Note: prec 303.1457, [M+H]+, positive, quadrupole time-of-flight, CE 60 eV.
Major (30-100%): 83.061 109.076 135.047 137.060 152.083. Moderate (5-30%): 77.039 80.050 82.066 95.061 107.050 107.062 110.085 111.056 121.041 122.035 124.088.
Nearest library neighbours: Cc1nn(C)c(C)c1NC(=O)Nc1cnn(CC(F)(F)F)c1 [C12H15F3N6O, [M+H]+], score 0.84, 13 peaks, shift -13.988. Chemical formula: C15H18N4O3. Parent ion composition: C15H19N4O3+. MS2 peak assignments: 152.083 C7H10N3O+, 137.060 C8H9O2+, 135.047 C8H7O2+, 124.088 C6H10N3+, 110.085 C6H10N2+, 109.076 C6H9N2+, 95.061 C5H7N2+, 77.039 C6H5+. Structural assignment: Cc1nn(C)c(C)c1NC(=O)NCc1cccc(C(=O)O)c1.
